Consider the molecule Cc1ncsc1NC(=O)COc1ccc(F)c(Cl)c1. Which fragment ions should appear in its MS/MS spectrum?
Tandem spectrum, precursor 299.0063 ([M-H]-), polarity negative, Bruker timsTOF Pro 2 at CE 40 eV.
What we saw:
[109.0096, 0.107], [144.9860, 1.000], [168.9967, 0.031], [241.0012, 0.031]
